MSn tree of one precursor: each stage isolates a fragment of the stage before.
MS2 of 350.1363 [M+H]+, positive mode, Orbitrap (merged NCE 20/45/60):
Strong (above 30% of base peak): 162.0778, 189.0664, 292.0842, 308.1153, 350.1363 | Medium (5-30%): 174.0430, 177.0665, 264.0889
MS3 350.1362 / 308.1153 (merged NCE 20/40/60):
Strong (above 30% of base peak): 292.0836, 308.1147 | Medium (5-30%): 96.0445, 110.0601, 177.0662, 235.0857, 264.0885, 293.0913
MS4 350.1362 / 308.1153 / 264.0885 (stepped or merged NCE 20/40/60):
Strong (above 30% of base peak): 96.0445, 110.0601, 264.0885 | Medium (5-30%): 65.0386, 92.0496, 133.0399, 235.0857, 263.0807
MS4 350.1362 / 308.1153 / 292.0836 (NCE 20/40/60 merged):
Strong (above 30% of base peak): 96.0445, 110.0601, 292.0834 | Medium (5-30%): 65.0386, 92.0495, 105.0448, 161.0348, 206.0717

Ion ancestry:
C17H16N7O2+, minus CH2N2 gives C16H14N5O2+, minus CH4 gives C15H10N5O2+
Composition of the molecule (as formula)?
C17H15N7O2
Which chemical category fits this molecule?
Organoheterocyclic compounds > Diazanaphthalenes > Benzodiazines
Best-matching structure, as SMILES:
COc1cc2ncnc(-n3nc(-c4ccccn4)nc3N)c2cc1OC
